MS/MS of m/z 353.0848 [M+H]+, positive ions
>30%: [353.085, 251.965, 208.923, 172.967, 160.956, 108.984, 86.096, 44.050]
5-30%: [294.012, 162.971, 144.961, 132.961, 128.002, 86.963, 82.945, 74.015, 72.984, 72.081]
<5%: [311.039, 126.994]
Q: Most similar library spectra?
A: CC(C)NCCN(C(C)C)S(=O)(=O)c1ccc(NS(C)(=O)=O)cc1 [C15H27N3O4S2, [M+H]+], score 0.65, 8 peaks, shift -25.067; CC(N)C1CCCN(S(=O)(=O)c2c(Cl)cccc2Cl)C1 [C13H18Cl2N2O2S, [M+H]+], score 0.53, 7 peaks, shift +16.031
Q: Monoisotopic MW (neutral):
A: 352.0779
Q: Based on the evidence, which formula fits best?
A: C14H22Cl2N2O2S
Q: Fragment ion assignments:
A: 208.923 C6H3Cl2O2S+, 86.096 C5H12N+, 44.050 C2H6N+
Q: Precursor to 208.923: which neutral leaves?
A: C8H20N2
Q: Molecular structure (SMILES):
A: CC(C)NCCN(C(C)C)S(=O)(=O)c1ccc(Cl)cc1Cl
Q: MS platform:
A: Orbitrap ID-X, MSn scans merged into one pseudo-MS2
Q: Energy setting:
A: stepped or merged NCE 20/30/40/45/60
